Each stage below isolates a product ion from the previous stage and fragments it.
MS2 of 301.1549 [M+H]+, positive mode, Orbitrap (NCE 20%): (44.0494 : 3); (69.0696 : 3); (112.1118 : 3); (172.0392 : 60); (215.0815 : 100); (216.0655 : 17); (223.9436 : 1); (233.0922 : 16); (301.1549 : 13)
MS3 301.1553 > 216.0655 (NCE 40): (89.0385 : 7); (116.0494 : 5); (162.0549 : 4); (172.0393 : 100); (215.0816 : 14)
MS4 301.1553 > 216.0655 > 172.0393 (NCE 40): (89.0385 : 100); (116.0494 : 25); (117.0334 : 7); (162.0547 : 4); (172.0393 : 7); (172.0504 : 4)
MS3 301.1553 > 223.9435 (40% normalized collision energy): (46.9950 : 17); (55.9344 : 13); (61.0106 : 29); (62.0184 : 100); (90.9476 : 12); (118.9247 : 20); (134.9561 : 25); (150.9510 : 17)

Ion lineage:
C17H21N2O3+ -(C5H11N)-> C12H10NO3+ -(C2H4O)-> C10H6NO2+
{"formula": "C17H20N2O3", "smiles": "CCC1(C)COCCN1C(=O)c1ccc(-c2cnco2)cc1"}
